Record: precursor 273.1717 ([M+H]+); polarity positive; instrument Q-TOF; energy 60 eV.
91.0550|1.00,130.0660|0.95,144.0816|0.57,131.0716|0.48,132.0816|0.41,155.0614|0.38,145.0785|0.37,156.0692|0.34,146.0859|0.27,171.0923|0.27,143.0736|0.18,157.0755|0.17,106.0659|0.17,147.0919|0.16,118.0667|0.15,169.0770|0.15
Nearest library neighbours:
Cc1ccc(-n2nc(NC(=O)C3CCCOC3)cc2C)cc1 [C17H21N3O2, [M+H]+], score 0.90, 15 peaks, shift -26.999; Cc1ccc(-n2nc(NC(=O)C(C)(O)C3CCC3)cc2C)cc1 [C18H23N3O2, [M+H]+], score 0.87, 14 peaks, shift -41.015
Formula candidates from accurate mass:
C15H20N4O (+2.6 ppm), C9H22F2N4O3 (-5.8 ppm), C8H17FN10 (+8.3 ppm); 11 CHNOPSFCl formulas within 10 ppm
Best-fit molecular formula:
C15H20N4O
Q: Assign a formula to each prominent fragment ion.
171.0923 C11H11N2+, 169.0770 C11H9N2+, 157.0755 C10H9N2+, 156.0692 C10H8N2+, 155.0614 C10H7N2+, 91.0550 C7H7+
Total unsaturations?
8
Suggested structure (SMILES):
CCC(Nc1cc(C)n(-c2ccc(C)cc2)n1)C(N)=O
State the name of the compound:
2-{[5-methyl-1-(4-methylphenyl)-1H-pyrazol-3-yl]amino}butanamide
